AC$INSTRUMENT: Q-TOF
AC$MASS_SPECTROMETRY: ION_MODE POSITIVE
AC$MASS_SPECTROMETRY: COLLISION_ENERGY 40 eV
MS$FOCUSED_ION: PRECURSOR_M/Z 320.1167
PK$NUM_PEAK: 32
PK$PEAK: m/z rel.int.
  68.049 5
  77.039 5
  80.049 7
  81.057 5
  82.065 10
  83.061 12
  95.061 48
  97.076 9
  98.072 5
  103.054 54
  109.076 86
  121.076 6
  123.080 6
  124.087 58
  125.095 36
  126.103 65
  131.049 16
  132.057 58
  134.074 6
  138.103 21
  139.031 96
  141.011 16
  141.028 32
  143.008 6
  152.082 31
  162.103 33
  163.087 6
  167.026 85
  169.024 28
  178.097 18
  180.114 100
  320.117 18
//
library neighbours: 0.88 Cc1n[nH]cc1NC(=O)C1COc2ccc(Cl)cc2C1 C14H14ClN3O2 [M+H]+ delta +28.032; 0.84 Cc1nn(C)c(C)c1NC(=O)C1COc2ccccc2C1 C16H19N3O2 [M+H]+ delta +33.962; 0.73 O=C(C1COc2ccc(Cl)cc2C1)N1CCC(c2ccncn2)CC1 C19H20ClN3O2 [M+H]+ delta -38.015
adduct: [M+H]+
candidate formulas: C9H18ClN9S (-0.1 ppm), C16H18ClN3O2 (+2.1 ppm), C14H14F5N3 (-4.3 ppm); 55 CHNOPSFCl formulas within 10 ppm
formula: C16H18ClN3O2
precursor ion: C16H19ClN3O2+
fragments: 180.114 C9H14N3O+; 167.026 C9H8ClO+; 139.031 C8H8Cl+; 126.103 C6H12N3+; 124.087 C6H10N3+; 109.076 C6H9N2+; 103.054 C8H7+; 95.061 C5H7N2+
groups: amide, benzene ring, pyrazole, aryl chloride
name: 6-chloro-N-(3-ethyl-1-methyl-1H-pyrazol-4-yl)-3,4-dihydro-2H-1-benzopyran-3-carboxamide
smiles: n1(C)cc(NC(=O)C2COc3ccc(Cl)cc3C2)c(CC)n1
